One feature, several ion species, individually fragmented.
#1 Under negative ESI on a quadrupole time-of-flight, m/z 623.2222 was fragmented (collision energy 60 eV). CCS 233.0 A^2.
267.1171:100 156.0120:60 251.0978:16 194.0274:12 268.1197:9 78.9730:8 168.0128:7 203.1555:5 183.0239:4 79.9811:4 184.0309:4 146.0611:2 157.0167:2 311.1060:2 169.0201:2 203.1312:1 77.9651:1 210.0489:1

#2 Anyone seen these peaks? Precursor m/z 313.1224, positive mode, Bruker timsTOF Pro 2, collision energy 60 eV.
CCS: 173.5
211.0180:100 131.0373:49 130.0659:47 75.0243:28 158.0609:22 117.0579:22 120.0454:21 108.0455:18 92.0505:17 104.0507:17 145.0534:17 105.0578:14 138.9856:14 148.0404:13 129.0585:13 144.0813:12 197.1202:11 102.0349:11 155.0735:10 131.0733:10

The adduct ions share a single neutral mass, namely 312.1147 from 623.2222 as [2M-H]-, 312.1151 from 313.1224 as [M+H]+.
Formula: C14H20N2O4S
Fragments: from the [M+H]+ precursor, 211.0180 C8H7N2O3S+; 158.0609 C10H8NO+; 131.0373 C8H5NO+; 130.0659 C9H8N+; 75.0243 C6H3+
Smiles: C1CCCN(c2ccc(S(N)(=O)=O)cc2C(=O)O)CCC1
